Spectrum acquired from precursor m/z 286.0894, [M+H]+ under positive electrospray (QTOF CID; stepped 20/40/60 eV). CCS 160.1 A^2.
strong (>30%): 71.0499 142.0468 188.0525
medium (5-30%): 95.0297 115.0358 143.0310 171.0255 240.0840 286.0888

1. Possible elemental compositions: C13H13F2NO4 (+3.0 ppm), C11H15F4NOS (+3.8 ppm), C7H14F2N5O3P (+6.6 ppm), C16H12FNO3 (+7.0 ppm), C12H15NO7 (-9.6 ppm); 32 CHNOPSFCl formulas within 10 ppm
2. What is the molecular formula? C13H13F2NO4
3. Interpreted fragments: 240.0840 C12H12F2NO2+, 188.0525 C8H8F2NO2+, 171.0255 C8H5F2O2+, 143.0310 C7H5F2O+, 142.0468 C7H6F2N+, 115.0358 C6H5F2+, 71.0499 C4H7O+
4. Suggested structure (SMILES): O=C(NC(C(=O)O)c1cc(F)ccc1F)C1CCCO1
5. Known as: 2-(2,5-difluorophenyl)-2-[(oxolan-2-yl)formamido]acetic acid
